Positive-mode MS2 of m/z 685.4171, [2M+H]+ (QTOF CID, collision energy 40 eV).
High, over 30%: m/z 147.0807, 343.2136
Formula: C19H26N4O2
Assigned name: 4-ethyl-3-[1-(2-propylbenzoyl)piperidin-4-yl]-4,5-dihydro-1H-1,2,4-triazol-5-one
Write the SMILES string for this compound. c1(=O)[nH]nc(C2CCN(C(=O)c3ccccc3CCC)CC2)n1CC
